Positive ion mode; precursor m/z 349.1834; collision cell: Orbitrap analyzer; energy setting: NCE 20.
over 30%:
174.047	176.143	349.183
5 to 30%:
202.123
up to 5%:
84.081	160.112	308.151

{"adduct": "[M+H]+", "diagnostic_ions": "84.081 = tetrahydropyridinium (piperidine type)", "formula": "C18H22F2N4O", "rdbe": "9", "smiles": "Cc1ccccc1C1CCN(C(=O)Nc2ccn(CC(F)F)n2)CC1"}
